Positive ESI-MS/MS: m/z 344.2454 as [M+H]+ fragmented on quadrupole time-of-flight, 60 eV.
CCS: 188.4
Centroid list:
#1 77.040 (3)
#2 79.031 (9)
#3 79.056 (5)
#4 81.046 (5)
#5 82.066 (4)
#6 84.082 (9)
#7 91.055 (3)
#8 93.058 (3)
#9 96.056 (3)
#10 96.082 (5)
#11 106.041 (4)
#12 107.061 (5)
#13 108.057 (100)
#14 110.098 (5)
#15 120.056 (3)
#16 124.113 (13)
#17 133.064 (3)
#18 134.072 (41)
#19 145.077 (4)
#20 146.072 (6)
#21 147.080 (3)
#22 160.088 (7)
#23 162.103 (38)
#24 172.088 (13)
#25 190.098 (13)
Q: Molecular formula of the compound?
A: C19H29N5O
Q: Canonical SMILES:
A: c1cncc(N2CCC(C(=O)N3CCCC3C3CCCN3C)CC2)n1
